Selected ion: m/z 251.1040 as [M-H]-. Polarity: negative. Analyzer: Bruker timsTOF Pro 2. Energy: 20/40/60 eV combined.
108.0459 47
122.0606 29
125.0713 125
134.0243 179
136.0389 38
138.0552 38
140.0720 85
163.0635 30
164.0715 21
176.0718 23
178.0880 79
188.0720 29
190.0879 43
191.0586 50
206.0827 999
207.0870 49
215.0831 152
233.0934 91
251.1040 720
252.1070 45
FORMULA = C12H16N2O4
PRECURSOR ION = C12H15N2O4-
GROUPS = amide, alcohol, piperidine, furan
SMILES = Cc1occc1C(=O)N1CCCC(O)(C(N)=O)C1
